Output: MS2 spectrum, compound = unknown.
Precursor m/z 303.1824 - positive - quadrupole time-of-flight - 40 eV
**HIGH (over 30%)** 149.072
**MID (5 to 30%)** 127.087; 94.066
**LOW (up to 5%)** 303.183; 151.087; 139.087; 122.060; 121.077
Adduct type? [M+H]+
Give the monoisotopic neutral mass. 302.1743
Precursor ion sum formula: C16H23N4O2+
Fragment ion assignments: 149.072 C8H9N2O+, 127.087 C6H11N2O+, 94.066 C6H8N+
State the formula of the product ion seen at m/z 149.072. C8H9N2O+
What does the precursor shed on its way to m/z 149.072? C8H14N2O
What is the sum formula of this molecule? C16H22N4O2
From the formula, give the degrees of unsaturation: 8
Which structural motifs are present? amide; lactam; aniline nitrogen; pyridine; piperidine
What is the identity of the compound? 7-[6-(dimethylamino)pyridine-3-carbonyl]-2,7-diazaspiro[4.5]decan-3-one
SMILES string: CN(C)c1ccc(C(=O)N2CCCC3(CNC(=O)C3)C2)cn1
